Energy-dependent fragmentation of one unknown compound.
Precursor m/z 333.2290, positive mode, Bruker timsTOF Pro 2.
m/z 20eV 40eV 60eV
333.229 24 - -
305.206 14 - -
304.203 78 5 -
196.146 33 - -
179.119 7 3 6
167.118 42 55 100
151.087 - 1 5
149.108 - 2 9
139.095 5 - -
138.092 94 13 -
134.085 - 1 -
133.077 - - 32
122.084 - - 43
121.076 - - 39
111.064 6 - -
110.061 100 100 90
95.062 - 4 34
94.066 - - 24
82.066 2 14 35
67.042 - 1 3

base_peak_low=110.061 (C6H8NO+); base_peak_high=167.118 (C9H15N2O+)
Precursor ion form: [M+H]+
MS2 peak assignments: 304.203 C17H26N3O2+, 196.146 C10H18N3O+, 167.118 C9H15N2O+, 138.092 C8H12NO+, 133.077 C8H9N2+, 122.084 C7H10N2+, 121.076 C7H9N2+, 110.061 C6H8NO+
Formula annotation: C18H28N4O2
Putative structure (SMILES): CCc1noc(CC)c1CNCC1CCCOC1c1ccnn1C
